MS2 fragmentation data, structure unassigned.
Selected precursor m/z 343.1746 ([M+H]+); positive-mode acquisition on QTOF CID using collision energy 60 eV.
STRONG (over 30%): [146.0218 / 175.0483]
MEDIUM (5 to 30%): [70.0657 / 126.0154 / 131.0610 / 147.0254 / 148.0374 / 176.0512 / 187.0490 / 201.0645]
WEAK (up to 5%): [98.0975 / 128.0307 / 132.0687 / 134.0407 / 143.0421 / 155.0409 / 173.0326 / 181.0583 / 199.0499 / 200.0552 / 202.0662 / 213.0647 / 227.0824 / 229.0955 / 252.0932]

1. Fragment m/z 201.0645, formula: C9H8F3N2+
2. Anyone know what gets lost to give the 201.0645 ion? C7H14N2O
3. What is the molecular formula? C16H21F3N4O
4. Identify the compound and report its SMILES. O=C(CNC1CC1)NC1CCN(c2ccc(C(F)(F)F)cn2)CC1
